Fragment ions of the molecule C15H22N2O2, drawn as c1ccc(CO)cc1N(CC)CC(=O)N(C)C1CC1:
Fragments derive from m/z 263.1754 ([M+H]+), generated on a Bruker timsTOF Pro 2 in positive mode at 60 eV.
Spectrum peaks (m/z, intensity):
+++ 30-100%	136.0762 [C8H10NO+] / 118.0657 [C8H8N+] / 106.0656 [C7H8N+] / 91.0545 [C7H7+] / 89.0386 [C7H5+] / 79.0541 [C6H7+] / 77.0385 [C6H5+]
++ 5-30%	164.1072 [C10H14NO+] / 130.0654 [C9H8N+] / 119.0723 [C8H9N+] / 117.0576 [C8H7N+] / 93.0572 [C6H7N+]
